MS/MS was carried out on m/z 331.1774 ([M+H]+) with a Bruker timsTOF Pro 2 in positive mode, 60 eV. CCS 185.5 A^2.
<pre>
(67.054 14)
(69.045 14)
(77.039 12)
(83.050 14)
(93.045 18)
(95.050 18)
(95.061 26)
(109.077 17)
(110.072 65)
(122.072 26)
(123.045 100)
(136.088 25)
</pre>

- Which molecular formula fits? C17H22N4O3
- Fragmentation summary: 136.088 C7H10N3+; 123.045 C7H7O2+; 122.072 C6H8N3+; 110.072 C5H8N3+; 95.061 C5H7N2+
- Canonical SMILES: CCc1ccoc1C(=O)NC1CCOCC1Nc1ccnc(C)n1
